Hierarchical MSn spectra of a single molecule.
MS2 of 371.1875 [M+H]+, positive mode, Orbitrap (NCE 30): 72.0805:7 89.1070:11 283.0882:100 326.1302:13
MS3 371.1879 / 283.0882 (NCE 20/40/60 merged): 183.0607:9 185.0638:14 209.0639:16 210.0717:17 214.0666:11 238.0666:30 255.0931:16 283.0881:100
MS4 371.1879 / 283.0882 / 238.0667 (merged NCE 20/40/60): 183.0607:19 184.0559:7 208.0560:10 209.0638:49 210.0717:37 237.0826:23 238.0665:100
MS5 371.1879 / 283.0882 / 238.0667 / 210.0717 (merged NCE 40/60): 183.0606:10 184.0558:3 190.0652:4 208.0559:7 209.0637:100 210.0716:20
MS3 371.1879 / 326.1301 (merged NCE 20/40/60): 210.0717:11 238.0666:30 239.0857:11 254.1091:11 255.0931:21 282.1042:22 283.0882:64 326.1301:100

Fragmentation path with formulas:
C20H24FN4O2+, minus C4H12N2 gives C16H12FN2O2+, minus CH3NO gives C15H9FNO+, minus CO gives C14H9FN+
C20H24FN4O2+, minus C2H7N gives C18H17FN3O2+
{"formula": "C20H23FN4O2", "class": "Indoles and derivatives / Indolines", "name": "N-Desethyl Sunitinib", "smiles": "CCNCCNC(=O)c1c(C)[nH]c(C=C2C(=O)Nc3ccc(F)cc32)c1C"}
